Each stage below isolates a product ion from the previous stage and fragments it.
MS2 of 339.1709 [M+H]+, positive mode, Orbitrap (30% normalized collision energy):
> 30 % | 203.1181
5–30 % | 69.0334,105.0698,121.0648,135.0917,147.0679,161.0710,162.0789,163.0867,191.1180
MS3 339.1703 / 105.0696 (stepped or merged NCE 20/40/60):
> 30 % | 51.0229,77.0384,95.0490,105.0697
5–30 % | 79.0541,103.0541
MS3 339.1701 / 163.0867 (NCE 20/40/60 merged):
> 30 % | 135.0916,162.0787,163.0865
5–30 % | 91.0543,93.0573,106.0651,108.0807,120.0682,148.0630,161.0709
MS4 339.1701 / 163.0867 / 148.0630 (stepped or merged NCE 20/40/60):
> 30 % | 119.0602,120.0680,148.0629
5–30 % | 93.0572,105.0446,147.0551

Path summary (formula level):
C20H23N2O3+, minus C12H14N2O3 gives C8H9+
C20H23N2O3+, minus C11H12O2 gives C9H11N2O+, minus CH3 gives C8H8N2O+
Which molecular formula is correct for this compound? C20H22N2O3. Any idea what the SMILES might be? Cc1ccc(NC(=O)COc2ccccc2C)cc1NC(=O)C1CC1.
